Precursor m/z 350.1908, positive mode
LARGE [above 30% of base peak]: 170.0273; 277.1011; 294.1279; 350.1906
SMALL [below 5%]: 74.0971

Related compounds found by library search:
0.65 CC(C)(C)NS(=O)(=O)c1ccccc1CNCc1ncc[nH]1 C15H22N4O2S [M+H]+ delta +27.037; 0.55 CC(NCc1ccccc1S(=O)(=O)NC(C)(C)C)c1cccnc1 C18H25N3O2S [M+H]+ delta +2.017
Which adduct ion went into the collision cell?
[M+H]+
Neutral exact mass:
349.1824
Molecular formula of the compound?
C18H27N3O2S
Key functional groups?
secondary amine; nitrile; sulfonamide; benzene ring
Deduced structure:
CC(C)(C)NS(=O)(=O)c1ccccc1CNC1CCCC(C#N)C1
Instrument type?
Bruker timsTOF Pro 2
Collision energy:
20 eV
Collision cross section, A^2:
186.1
